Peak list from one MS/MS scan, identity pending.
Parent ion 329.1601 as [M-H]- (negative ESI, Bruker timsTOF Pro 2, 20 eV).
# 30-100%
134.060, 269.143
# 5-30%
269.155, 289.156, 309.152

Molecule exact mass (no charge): 330.1667. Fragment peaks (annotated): 309.152 C15H19F2N4O-; 269.143 C15H17N4O-. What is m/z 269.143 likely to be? C15H17N4O-. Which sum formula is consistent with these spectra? C15H21F3N4O. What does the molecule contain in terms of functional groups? amide; trifluoromethyl. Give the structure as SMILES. O=C(NCCc1nnc2n1CCC2)C1CCCCC1C(F)(F)F.
